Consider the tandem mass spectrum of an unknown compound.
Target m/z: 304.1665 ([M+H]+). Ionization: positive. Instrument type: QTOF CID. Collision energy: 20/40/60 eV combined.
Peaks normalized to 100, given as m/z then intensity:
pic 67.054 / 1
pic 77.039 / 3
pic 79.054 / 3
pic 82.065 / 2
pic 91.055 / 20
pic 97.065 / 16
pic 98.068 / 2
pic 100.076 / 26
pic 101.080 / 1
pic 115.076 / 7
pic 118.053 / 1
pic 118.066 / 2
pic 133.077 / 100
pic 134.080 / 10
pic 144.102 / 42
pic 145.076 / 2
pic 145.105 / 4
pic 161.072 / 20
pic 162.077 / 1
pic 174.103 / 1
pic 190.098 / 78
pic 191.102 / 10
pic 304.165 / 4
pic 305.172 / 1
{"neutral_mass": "303.1583", "fragments": "190.098 C10H12N3O+, 161.072 C9H9N2O+, 144.102 C7H14NO2+, 133.077 C8H9N2+, 115.076 C6H11O2+, 100.076 C5H10NO+, 97.065 C6H9O+, 91.055 C7H7+", "diagnostic_ions": "77.039 = phenyl", "formula": "C16H21N3O3", "rdbe": "8", "smiles": "C(O)C1(NCc2nc(-c3cccc(C)c3)no2)CCOCC1", "name": "[4-({[3-(3-methylphenyl)-1,2,4-oxadiazol-5-yl]methyl}amino)oxan-4-yl]methanol"}
